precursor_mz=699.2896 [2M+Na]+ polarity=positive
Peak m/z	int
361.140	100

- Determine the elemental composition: C17H18N6O2
- Instrument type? Bruker timsTOF Pro 2
- Energy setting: 40 eV
- CCS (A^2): 266.5
